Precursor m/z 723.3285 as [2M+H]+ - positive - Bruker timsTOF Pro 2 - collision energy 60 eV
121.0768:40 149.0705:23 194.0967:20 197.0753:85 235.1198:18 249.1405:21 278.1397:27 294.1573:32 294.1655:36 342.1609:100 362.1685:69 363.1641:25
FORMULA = C19H21F2N3O2
FRAGMENTS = 342.1609 C19H21FN3O2+; 194.0967 C14H12N+; 149.0705 C8H9N2O+
RDBE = 10
SMILES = c1(OC(F)F)ccc2c(c1)CCCC2NC(=O)C1CC1c1cnn(C)c1
